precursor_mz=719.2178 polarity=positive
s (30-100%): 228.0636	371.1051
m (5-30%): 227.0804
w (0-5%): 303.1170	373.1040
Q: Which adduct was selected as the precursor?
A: [2M+Na]+
Q: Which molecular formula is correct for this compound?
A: C17H20N2O4S
Q: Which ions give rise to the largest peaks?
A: 228.0636 C11H11NNaO3+
Q: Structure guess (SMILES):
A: CN1C(=O)CC(C(=O)NC2(C(=O)O)CCSCC2)c2ccccc21
Q: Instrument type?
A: Bruker timsTOF Pro 2
Q: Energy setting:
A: 60 eV
Q: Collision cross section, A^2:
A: 253.6
